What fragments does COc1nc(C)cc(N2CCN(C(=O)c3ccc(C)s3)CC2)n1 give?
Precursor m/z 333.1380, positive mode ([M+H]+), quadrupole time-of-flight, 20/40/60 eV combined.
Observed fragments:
m/z 333.1389; ab 999; label C16H21N4O2S+ / m/z 194.0641; ab 213; label C10H12NOS+ / m/z 166.0983; ab 29; label C8H12N3O+ / m/z 125.0062; ab 922; label C6H5OS+ / m/z 97.0112; ab 47; label C5H5S+
Collision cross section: 178.0
